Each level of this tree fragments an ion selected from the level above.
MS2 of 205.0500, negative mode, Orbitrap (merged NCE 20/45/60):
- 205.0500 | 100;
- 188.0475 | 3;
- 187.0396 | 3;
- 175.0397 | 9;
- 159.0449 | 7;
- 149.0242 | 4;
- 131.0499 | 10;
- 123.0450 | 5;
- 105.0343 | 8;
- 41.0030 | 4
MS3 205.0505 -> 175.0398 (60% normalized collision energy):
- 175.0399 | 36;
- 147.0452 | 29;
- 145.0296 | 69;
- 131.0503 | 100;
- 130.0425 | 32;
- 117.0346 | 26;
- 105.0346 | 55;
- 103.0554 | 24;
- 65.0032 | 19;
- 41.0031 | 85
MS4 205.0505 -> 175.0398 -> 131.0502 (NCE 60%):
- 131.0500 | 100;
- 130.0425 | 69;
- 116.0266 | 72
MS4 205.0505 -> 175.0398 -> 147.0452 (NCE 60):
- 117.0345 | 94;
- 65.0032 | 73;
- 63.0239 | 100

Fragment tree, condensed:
C11H9O4- -(CH2O)-> C10H7O3- -(CO2)-> C9H7O-
C11H9O4- -(CH2O)-> C10H7O3- -(CO)-> C9H7O2-
ADDUCT	[M-H]-
FORMULA	C11H10O4
CLASS	Phenylpropanoids and polyketides / Isocoumarins and derivatives
SMILES	Cc1cc(O)cc2c(=O)oc(CO)cc12
